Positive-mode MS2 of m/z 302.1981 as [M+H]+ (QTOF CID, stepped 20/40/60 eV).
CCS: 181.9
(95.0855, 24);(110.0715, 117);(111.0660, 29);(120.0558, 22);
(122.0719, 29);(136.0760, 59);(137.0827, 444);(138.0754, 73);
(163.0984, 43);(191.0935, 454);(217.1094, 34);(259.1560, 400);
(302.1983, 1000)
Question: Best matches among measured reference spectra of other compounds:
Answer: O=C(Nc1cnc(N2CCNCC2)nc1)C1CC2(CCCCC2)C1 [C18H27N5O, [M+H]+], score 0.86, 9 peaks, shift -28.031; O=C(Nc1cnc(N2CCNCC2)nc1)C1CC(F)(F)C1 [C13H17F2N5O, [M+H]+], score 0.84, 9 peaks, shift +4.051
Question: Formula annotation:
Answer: C16H23N5O
Question: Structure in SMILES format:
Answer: O=C(Nc1cnc(N2CCNCC2)nc1)C1CC2CCCC21
